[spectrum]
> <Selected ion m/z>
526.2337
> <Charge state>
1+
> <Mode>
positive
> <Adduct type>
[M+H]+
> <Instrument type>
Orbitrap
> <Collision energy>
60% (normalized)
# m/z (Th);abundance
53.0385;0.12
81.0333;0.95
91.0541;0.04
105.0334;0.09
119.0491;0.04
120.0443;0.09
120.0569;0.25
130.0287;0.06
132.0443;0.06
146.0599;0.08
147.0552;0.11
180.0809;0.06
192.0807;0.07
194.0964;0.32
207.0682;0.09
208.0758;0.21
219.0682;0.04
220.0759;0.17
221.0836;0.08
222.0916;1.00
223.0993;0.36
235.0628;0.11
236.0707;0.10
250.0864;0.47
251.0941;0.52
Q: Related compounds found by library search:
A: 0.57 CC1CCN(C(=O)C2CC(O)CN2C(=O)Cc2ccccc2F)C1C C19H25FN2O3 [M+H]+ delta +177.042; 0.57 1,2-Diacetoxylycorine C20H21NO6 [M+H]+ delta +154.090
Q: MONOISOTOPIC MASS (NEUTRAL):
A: 525.2264
Q: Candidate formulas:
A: C31H31N3O5 (+0.1 ppm), C20H33F6N3O6 (-1.8 ppm), C21H37F6N3OS2 (-3.4 ppm); 153 CHNOPSFCl formulas within 5 ppm
Q: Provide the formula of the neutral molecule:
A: C31H31N3O5
Q: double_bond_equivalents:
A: 18
Q: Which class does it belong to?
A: Diazanaphthalenes / Benzodiazines
Q: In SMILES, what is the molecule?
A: COc1ccc(C2Nc3ccccc3C(=O)N2Cc2ccco2)cc1COc1c(C)cc(NC(C)=O)cc1C
